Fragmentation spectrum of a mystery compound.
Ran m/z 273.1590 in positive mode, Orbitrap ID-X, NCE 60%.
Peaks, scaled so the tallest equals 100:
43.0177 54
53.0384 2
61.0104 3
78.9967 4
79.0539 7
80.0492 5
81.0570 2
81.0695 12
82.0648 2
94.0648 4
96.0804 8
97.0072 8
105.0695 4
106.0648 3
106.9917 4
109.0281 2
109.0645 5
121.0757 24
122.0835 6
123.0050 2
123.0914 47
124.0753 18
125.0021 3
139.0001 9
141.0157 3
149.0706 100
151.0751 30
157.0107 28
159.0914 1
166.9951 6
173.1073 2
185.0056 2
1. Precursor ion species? [M+H]+
2. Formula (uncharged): C16H20N2O2
3. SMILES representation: Cc1ccc(NC(=O)c2cc(C(C)C)oc2C)c(C)n1
